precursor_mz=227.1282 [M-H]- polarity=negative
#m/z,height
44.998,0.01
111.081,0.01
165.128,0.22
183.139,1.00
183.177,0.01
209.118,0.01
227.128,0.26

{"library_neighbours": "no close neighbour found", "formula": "C12H20O4", "fragments": "183.139 C11H19O2-, 165.128 C11H17O-", "neutral_losses": "CO2 (carbon dioxide) to 183.139", "np_class": "Fatty acids / Fatty Acids and Conjugates / Dicarboxylic acids", "smiles": "C(C=CC(=O)O)CCCCCCCC(=O)O", "name": "Traumatic acid", "instrument": "Orbitrap ID-X", "collision_energy": "merged NCE 20/30/60"}
